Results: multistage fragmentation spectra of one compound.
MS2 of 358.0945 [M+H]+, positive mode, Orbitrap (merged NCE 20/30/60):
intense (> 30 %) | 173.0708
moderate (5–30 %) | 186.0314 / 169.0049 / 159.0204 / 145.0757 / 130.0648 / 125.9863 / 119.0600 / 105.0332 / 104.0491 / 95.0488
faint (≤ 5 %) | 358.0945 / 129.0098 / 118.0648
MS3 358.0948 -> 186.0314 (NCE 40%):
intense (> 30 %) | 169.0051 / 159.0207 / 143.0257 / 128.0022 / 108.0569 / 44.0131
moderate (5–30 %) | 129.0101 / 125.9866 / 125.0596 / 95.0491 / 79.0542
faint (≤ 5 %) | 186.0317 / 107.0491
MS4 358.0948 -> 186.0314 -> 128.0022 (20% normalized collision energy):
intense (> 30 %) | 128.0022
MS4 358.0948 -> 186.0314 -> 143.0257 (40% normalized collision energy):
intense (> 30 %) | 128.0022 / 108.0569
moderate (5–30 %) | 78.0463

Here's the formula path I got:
C18H17ClN3O3+ -(C10H8N2O)-> C8H9ClNO2+ -(C2H4NO)-> C6H5ClO+
C18H17ClN3O3+ -(C10H8N2O)-> C8H9ClNO2+ -(CHNO)-> C7H8ClO+
From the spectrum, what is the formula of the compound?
C18H16ClN3O3
Write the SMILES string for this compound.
COc1cc(Cl)cc(C(=O)NCCc2nnc(-c3ccccc3)o2)c1
